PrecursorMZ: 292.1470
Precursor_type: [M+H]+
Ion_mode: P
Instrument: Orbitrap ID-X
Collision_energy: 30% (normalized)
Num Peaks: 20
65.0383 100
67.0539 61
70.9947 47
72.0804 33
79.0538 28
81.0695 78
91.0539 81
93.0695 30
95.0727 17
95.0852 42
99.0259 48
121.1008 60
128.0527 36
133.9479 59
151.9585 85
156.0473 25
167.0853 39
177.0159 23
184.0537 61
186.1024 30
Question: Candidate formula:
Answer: C15H21N3OS
Question: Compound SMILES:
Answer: O=C(c1csnn1)N(CCC1CC2CCC1C2)C1CC1
